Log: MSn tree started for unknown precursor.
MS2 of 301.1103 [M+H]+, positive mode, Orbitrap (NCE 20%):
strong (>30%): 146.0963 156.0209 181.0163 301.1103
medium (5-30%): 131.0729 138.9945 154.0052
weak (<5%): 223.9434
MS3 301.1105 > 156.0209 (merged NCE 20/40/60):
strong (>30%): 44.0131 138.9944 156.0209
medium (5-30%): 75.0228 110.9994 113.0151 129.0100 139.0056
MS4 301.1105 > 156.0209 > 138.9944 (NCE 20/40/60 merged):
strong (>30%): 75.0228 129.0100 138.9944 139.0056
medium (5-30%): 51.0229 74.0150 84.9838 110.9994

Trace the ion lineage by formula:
C17H18ClN2O+ -(C10H11N)-> C7H7ClNO+ -(H3N)-> C7H4ClO+
1. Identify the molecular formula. C17H17ClN2O
2. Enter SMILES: Cc1cc(C)c(C=NNC(=O)c2cccc(Cl)c2)c(C)c1
3. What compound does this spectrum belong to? 3-chloro-N'-(mesitylmethylene)benzohydrazide
